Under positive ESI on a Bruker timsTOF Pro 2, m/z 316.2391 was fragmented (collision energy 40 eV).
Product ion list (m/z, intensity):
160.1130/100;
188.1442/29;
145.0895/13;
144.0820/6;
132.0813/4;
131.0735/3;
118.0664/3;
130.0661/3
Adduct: [M+H]+
Neutral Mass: 315.2311
Formula: C19H29N3O
Precursor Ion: C19H30N3O+
Fragments: 188.1442 C13H18N+, 160.1130 C11H14N+, 145.0895 C10H11N+
Groups: amide, tertiary amine, aniline nitrogen, benzene ring, piperidine
Smiles: CC(Nc1ccccc1CN1CCCC(C(N)=O)C1)C1CCC1
Name: 1-({2-[(1-cyclobutylethyl)amino]phenyl}methyl)piperidine-3-carboxamide
